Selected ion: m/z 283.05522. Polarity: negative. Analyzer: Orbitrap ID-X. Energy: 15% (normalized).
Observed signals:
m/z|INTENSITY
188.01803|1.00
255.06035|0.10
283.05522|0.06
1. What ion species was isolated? [M-H]-
2. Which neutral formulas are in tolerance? C15H9F5 (+0.2 ppm), C15H12N2O2S (+1.9 ppm), C12H13FN2O3S (-2.1 ppm), C12H10F6O (-3.8 ppm), C10H13ClN6S (+4.9 ppm); 24 CHNOPSFCl formulas within 5 ppm
3. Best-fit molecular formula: C12H13FN2O3S
4. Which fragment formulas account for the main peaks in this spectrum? 255.06035 C11H12FN2O2S-
5. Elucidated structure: Cc1c(F)cccc1S(=O)(=O)NCCc1cnoc1
